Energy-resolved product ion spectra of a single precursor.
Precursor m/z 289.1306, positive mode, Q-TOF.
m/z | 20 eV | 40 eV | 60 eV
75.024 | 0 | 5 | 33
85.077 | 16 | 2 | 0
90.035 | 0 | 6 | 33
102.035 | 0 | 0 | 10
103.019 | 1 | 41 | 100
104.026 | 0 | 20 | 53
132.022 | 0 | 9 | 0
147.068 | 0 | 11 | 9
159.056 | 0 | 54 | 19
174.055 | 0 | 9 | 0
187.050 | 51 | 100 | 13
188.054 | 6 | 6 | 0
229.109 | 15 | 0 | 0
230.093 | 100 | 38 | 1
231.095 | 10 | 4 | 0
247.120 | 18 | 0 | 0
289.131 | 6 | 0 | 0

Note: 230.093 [C12H12N3O2+] is the top peak at low CE, replaced by 103.019 [C7H3O+] once the energy is high.
- So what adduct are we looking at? [M+H]+
- Molecular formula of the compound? C14H16N4O3
- Predicted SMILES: CC(=O)NCCNC(=O)c1ccc(-c2nc(C)no2)cc1
